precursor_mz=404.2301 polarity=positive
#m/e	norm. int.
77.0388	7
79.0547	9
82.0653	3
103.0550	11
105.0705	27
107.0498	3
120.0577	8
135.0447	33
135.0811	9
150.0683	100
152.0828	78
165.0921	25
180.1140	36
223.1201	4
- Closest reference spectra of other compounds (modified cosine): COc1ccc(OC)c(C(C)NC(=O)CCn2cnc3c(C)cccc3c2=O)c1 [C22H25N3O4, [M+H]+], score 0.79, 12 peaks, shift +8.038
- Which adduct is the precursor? [M+H]+
- MolecularFormula: C20H29N5O4
- Hallmark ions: 77.0388 = phenyl
- What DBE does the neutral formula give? 9
- Compound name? 1-[1-(2,5-dimethoxyphenyl)ethyl]-3-(3-{3-oxo-2H,3H,5H,6H,7H,8H-[1,2,4]triazolo[4,3-a]pyridin-2-yl}propyl)urea
- Elucidated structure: COc1ccc(OC)c(C(C)NC(=O)NCCCn2nc3n(c2=O)CCCC3)c1
- MS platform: Bruker timsTOF Pro 2
- CE: 60 eV
- Collision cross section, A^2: 200.8
